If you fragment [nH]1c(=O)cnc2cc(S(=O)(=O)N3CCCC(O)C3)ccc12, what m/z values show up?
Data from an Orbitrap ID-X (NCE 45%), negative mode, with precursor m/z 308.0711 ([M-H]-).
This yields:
mz,intensity,formula
308.0710,28,C13H14N3O4S-
207.9943,11,C8H4N2O3S-
160.0274,25,
147.0196,19,
144.0325,100,
120.0325,18,
94.0168,2,
